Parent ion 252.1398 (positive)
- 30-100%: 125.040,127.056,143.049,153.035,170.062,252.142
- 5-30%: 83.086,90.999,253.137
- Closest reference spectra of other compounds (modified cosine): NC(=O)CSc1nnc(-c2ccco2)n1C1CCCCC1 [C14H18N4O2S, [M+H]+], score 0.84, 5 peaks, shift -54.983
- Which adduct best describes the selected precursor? [M+H-H2O]+
- Write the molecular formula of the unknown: C14H20FNO3
- Assign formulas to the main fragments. 170.062 C8H9FNO2+, 153.035 C8H6FO2+, 127.056 C7H8FO+, 125.040 C7H6FO+, 90.999 C6F+, 83.086 C6H11+
- Which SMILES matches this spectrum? COc1cc(C(=O)NC(C)(C)C(C)(C)O)ccc1F
- What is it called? 4-fluoro-N-(3-hydroxy-2,3-dimethylbutan-2-yl)-3-methoxybenzamide
- MS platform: Bruker timsTOF Pro 2
- Which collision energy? 20/40/60 eV combined
- CCS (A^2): 162.7
